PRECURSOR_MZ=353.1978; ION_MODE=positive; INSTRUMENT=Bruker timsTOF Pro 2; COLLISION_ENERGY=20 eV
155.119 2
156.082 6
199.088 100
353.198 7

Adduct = [M+H]+
Neutral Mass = 352.1899
Formula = C20H24N4O2
Precursor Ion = C20H25N4O2+
Fragments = 199.088 C12H11N2O+, 156.082 C11H10N+
Rdbe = 11
Groups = lactam; urea; benzene ring; pyridine; piperidine
Smiles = O=C(NCCc1ccc2ccccc2n1)N1CCCC2C(=O)N(C)CC21
